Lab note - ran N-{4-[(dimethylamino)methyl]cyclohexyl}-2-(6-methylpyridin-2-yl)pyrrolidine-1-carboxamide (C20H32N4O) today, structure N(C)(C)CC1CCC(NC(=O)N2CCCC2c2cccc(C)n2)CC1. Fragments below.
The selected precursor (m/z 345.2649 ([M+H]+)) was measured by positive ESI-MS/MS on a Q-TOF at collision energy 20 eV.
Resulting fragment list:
163.1235 999
183.1499 119
189.1026 143
345.2655 214
CCS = 195.9
